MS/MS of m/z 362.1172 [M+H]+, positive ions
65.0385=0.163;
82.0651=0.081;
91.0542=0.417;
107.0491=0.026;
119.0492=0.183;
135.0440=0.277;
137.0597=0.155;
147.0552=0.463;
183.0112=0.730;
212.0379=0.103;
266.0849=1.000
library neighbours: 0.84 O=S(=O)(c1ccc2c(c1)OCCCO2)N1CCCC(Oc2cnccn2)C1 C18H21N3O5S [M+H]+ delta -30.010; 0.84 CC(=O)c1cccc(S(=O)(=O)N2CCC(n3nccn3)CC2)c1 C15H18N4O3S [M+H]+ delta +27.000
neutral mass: 361.1096
candidate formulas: C17H19N3O4S (+0.8 ppm), C20H16ClN5 (+1.4 ppm), C10H25ClN5O3PS (-1.4 ppm), C14H17F6NO3 (-3.7 ppm), C10H22ClFN5O4P (+4.8 ppm); 48 CHNOPSFCl formulas within 5 ppm
formula: C17H19N3O4S
fragments: 266.0849 C13H16NO3S+; 212.0379 C9H10NO3S+; 183.0112 C8H7O3S+; 147.0552 C8H7N2O+; 119.0492 C8H7O+; 91.0542 C7H7+; 82.0651 C5H8N+; 65.0385 C5H5+
rdbe: 10
smiles: C1COc2ccc(S(=O)(=O)N3CCCC(Oc4cccnn4)C3)cc21
instrument: Orbitrap ID-X, MSn scans merged into one pseudo-MS2
collision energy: NCE 15/20/40/60 merged
